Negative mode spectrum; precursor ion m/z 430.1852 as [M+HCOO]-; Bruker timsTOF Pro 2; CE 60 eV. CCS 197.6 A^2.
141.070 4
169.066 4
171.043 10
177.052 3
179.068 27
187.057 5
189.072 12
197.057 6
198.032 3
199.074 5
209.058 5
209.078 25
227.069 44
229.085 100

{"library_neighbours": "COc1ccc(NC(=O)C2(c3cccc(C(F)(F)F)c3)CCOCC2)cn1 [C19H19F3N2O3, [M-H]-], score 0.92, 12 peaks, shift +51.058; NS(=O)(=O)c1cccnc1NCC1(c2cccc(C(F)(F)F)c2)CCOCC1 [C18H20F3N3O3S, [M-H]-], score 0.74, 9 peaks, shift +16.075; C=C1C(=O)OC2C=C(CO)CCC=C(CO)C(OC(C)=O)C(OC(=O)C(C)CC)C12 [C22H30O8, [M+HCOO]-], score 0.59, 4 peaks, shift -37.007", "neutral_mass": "385.1865", "formula": "C20H26F3NO3", "smiles": "O=C(CCC1CCOC1)NCC1(c2cccc(C(F)(F)F)c2)CCOCC1", "name": "3-(oxolan-3-yl)-N-({4-[3-(trifluoromethyl)phenyl]oxan-4-yl}methyl)propanamide"}
